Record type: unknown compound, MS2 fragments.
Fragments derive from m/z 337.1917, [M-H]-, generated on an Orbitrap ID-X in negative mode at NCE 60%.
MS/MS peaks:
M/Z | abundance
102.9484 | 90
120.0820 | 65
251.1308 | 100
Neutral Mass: 338.1994
Precursor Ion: C21H25N2O2-
Fragments: 251.1308 C17H17NO-; 120.0820 C8H10N-
Formula: C21H26N2O2
Rdbe: 10
Groups: amide, tertiary amine, benzene ring, morpholine
Smiles: CC(C)c1ccccc1NC(=O)c1ccc(CN2CCOCC2)cc1
